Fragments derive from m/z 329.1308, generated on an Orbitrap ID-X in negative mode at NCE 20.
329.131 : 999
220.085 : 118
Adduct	[M-H]-
Neutral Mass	330.1380
Formula	C18H19FN2O3
Smiles	O=C(Nc1ccc(=O)n(Cc2cccc(F)c2)c1)C1CCCOC1
